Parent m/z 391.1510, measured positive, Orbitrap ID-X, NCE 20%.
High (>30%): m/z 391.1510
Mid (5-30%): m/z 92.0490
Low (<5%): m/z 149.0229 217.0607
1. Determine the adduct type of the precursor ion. [M+H]+
2. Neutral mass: 390.1440
3. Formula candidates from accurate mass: C20H18N6O3 (-0.8 ppm), C14H32Cl2N4S2 (-2.1 ppm), C13H24ClN8O2P (-2.9 ppm), C14H28FO9P (-4.5 ppm), C21H27O3PS (+4.8 ppm); 72 CHNOPSFCl formulas within 5 ppm
4. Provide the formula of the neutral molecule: C20H18N6O3
5. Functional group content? amide, benzene ring, pyridine, pyrazole, pyrimidine
6. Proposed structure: CCn1c(=O)[nH]c2cc(C(=O)Nc3cnn(Cc4cccnc4)c3)ccc2c1=O
